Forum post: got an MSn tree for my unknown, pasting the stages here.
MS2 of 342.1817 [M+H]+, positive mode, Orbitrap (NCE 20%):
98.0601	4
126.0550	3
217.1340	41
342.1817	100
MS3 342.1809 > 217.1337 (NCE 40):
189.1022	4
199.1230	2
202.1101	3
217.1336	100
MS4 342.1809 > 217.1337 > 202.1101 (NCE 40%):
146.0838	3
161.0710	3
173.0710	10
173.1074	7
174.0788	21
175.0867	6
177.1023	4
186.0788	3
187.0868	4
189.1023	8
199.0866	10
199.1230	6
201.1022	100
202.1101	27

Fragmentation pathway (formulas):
C19H24N3O3+ -(C6H7NO2)-> C13H17N2O+ -(CH3)-> C12H14N2O+
1. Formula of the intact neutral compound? C19H23N3O3
2. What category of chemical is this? Organic acids and derivatives > Carboxylic acids and derivatives > Amino acids, peptides, and analogues
3. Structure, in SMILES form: Cc1c(C)oc2nc3c(c(NC(=O)CN4CCCC4=O)c12)CCCC3
4. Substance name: Coluracetam
